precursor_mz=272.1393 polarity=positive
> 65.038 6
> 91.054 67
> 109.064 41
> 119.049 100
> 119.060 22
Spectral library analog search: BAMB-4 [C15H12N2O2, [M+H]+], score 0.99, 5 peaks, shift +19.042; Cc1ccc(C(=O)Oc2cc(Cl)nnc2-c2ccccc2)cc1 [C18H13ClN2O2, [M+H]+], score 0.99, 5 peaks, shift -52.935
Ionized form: [M+H]+
Formula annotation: C15H17N3O2
Mass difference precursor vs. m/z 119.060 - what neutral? C8H11NO2
Annotation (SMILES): Cc1ccc(C(=O)N2CCC(c3cc(O)[nH]n3)C2)cc1
Which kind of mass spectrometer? Orbitrap ID-X
Which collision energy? 60% (normalized)
